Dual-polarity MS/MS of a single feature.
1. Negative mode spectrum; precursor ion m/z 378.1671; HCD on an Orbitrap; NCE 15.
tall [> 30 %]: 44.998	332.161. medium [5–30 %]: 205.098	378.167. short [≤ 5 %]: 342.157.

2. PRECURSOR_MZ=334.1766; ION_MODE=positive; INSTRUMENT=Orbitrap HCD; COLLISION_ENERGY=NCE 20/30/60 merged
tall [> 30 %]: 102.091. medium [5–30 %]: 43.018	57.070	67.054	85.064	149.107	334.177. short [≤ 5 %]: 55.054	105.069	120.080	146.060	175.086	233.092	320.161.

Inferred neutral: 333.1689 from 378.1671 as [M+HCOO]-; 333.1693 from 334.1766 as [M+H]+
1. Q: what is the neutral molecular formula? C17H23N3O4
2. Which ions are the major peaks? from the [M+H]+ precursor, 149.107 C9H13N2+, 102.091 C5H12NO+, 85.064 C5H9O+, 67.054 C5H7+, 57.070 C4H9+
3. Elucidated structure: COC(=O)N1CCc2ccc(NC(=O)NC3CCOCC3)cc2C1
